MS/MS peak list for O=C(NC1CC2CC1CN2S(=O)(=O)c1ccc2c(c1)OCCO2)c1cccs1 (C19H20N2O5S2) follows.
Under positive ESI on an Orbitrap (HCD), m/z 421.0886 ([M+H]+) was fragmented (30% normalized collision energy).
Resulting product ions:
110.989   1000, 421.088   507, 199.006   433, 228.033   186, 268.064   173, 128.016   132, 138.037   125, 266.048   109
